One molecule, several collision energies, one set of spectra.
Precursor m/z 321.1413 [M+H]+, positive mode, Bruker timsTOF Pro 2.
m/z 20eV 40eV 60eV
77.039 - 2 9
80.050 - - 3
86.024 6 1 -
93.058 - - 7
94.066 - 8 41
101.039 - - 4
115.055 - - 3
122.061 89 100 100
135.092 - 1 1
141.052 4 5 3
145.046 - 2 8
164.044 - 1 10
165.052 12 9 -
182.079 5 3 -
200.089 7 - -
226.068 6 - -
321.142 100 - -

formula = C17H18F2N2O2
smiles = Cc1cc(C)c(C(=O)N2CC(O)CC2c2ccc(F)c(F)c2)[nH]1
name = 5-(3,4-difluorophenyl)-1-(3,5-dimethyl-1H-pyrrole-2-carbonyl)pyrrolidin-3-ol
